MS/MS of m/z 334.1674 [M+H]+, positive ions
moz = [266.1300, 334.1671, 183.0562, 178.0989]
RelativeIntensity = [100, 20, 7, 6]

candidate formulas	C19H19N5O (+3.5 ppm), C15H24FNO6 (+4.1 ppm), C14H19F4N5 (+7.4 ppm); 33 CHNOPSFCl formulas within 10 ppm
formula	C19H19N5O
name	2-(2-{2-[(1H-pyrazol-1-yl)methyl]pyrrolidine-1-carbonyl}-1H-indol-1-yl)acetonitrile
smiles	c1ccnn1CC1CCCN1C(=O)c1cc2ccccc2n1CC#N
instrument	Bruker timsTOF Pro 2
collision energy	20 eV
ccs	176.4
